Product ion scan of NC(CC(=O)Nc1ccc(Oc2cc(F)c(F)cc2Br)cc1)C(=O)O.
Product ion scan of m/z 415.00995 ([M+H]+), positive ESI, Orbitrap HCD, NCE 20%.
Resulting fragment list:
strong (>30%): 88.03923 [C3H6NO2+] 119.08549 299.98318 [C12H9BrF2NO+]
medium (5-30%): 44.04954 [C2H6N+] 46.02879 [CH4NO+] 74.02358 [C2H4NO2+] 93.05724 [C6H7N+] 369.00409 [C15H12BrF2N2O2+] 415.01001 [C16H14BrF2N2O4+]
weak (<5%): 43.01793 [C2H3O+] 116.03416 [C4H6NO3+] 135.08049 323.98276 [C14H9BrF2NO+]
